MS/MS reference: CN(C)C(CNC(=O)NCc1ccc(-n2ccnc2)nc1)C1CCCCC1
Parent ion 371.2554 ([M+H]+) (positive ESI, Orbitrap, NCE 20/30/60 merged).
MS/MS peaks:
[58.0651, 16]
[67.0541, 17]
[154.1589, 29]
[158.0712, 23]
[171.1856, 52]
[201.0770, 100]
[326.1977, 19]
[371.2550, 35]
